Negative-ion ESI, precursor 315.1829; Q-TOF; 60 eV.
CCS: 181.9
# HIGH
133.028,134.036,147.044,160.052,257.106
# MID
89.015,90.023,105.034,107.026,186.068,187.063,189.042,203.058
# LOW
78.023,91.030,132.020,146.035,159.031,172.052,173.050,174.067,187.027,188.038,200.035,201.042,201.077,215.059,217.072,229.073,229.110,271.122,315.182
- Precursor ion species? [M-H]-
- Molecular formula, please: C17H24N4O2
- Annotation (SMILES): CC(C)CC1CCCCCN1C(=O)c1ccc2[nH]c(=O)[nH]c2n1
